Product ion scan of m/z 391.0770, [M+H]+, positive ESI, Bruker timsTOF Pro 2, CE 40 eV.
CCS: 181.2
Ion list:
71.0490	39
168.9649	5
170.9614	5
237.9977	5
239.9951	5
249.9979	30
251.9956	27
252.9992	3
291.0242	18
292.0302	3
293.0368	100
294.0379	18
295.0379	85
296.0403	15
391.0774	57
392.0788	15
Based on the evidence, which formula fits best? C17H19BrN4O2. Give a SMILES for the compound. O=C(C1CCCO1)N1CCn2c(Cc3cccc(Br)c3)nnc2C1.
